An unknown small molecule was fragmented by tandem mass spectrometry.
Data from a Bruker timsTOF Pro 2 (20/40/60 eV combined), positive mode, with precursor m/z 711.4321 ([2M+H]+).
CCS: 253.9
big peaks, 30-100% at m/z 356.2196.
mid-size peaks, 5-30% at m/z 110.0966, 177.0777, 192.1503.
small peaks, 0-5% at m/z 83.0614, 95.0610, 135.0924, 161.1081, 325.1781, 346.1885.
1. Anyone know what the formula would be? C18H25N7O
2. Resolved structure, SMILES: Cc1noc2ncnc(N(C)CC3CCCN(C)C3c3cncn3C)c12
